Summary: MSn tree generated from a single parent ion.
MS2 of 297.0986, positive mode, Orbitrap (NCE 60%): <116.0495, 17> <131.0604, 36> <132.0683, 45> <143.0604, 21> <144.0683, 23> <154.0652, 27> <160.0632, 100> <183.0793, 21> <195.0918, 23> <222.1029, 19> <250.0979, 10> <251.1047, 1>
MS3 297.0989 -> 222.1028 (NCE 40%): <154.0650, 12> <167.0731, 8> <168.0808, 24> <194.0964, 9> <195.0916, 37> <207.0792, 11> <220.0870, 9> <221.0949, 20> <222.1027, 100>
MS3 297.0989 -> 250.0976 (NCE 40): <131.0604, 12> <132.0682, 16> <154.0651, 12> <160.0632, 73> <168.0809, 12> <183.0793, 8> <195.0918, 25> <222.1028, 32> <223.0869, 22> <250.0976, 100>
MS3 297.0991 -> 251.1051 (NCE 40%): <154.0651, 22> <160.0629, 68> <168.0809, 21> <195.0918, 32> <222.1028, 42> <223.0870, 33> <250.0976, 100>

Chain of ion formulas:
C15H13N4O3+ -(CHNO3)-> C14H12N3+
C15H13N4O3+ -(HNO2)-> C15H12N3O+
C15H13N4O3+ -(NO2)-> C15H13N3O+
- Precursor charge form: [M+H]+
- Predicted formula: C15H12N4O3
- Structure, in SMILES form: Cc1cc([N+](=O)[O-])cnc1Oc1ccc(-n2cccn2)cc1
- Compound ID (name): 3-methyl-5-nitro-2-[4-(1H-pyrazol-1-yl)phenoxy]pyridine
